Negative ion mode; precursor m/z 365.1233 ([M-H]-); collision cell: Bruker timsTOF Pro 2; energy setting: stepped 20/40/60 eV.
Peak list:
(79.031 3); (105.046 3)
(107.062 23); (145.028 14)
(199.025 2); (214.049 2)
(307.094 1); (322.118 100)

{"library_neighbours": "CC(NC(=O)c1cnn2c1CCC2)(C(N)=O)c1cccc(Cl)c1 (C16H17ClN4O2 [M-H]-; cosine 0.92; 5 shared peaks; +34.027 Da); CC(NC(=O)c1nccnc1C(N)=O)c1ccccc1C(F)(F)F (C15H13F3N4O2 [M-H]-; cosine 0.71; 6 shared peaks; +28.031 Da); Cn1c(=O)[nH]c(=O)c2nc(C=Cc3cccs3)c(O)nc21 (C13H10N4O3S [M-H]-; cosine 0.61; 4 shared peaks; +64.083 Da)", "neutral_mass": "366.1304", "formula": "C17H17F3N4O2", "fragments": "322.118 C16H15F3N3O-; 145.028 C7H4F3-; 107.062 C6H7N2-; 105.046 C6H5N2-", "groups": "amide, benzene ring, pyrazole, trifluoromethyl", "smiles": "CC(NC(=O)c1cnn2c1CCC2)(C(N)=O)c1cccc(C(F)(F)F)c1"}
